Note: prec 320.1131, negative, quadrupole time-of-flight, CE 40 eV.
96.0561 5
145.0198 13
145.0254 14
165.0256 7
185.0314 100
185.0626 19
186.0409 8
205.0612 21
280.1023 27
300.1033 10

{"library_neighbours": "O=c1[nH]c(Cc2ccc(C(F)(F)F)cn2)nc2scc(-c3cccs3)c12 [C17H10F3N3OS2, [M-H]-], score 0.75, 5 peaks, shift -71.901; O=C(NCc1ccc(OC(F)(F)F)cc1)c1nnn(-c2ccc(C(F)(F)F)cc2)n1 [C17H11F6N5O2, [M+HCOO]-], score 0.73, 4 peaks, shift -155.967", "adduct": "[M-H]-", "neutral_mass": "321.1201", "formula": "C15H14F3N5", "fragments": "300.1033 C15H12F2N5-, 186.0409 C8H5F3N2-, 185.0314 C8H4F3N2-, 165.0256 C8H3F2N2-, 145.0254 C7H4F3-, 145.0198 C8H2FN2-, 96.0561 C4H6N3-", "groups": "aniline nitrogen; nitrile; benzene ring; trifluoromethyl", "smiles": "Cc1nc2n(n1)CC(Nc1ccc(C(F)(F)F)c(C#N)c1)CC2", "name": "5-({2-methyl-5H,6H,7H,8H-[1,2,4]triazolo[1,5-a]pyridin-6-yl}amino)-2-(trifluoromethyl)benzonitrile"}
